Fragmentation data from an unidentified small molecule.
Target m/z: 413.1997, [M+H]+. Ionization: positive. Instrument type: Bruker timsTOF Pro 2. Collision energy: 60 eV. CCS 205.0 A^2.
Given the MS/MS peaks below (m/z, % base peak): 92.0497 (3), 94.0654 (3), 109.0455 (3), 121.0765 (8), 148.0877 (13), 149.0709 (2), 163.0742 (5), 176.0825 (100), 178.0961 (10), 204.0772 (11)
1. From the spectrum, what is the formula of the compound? C22H25FN4O3
2. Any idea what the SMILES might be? Cc1nc2cc(=O)[nH]n2c(C)c1CC(=O)N1CCC(O)(Cc2ccc(F)cc2)CC1
